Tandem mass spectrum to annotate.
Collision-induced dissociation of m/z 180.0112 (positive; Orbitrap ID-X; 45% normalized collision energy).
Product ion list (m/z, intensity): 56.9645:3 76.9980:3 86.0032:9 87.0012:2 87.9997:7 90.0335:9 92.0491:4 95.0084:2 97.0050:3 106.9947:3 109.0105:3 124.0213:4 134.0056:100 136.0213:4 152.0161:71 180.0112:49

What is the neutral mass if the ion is [M+H]+? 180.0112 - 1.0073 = 179.0039 Da.
Restricting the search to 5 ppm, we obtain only C8H5NO2S (deviation -1.0 ppm, RDBE 7).
Here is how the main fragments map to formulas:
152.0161 C7H6NOS+, loss of carbon monoxide (CO)
136.0213 C7H6NS+, loss of carbon dioxide (CO2)
134.0056 C7H4NS+, loss of formic acid (or H2O + CO) (CH2O2)
Name: Benzothiazole-2-carboxylic acid; Formula: C8H5NO2S; SMILES: O=C(O)c1nc2ccccc2s1
